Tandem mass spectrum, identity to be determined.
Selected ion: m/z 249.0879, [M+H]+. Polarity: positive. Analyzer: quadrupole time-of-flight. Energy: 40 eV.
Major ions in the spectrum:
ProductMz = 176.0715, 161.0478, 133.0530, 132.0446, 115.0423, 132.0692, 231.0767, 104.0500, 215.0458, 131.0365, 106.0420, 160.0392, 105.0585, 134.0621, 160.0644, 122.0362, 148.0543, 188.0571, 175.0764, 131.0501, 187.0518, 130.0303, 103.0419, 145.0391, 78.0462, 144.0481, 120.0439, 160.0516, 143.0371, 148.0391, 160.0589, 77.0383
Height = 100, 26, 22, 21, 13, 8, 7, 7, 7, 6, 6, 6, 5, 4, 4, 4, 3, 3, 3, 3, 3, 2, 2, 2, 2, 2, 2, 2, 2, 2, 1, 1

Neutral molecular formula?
C12H12N2O4
Identify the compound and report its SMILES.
COc1ccc(-c2cc(C(=O)O)[nH]n2)cc1OC
